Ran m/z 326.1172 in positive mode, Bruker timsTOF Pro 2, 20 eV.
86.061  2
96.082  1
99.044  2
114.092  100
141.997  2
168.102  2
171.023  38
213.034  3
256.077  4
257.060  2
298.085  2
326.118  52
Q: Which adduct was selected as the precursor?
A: [M+H]+
Q: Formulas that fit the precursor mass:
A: C14H19N3O4S (+0.9 ppm), C17H16ClN5 (+1.5 ppm), C9H20ClN7O2S (+3.5 ppm), C9H19F4N3O3S (+4.9 ppm), C11H20ClF4NO3 (+9.7 ppm); 56 CHNOPSFCl formulas within 10 ppm
Q: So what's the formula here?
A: C14H19N3O4S
Q: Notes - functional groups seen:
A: amide; sulfonamide; pyridine; morpholine
Q: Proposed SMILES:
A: O=C(CCNS(=O)(=O)c1cccnc1)N1CCOCC12CC2
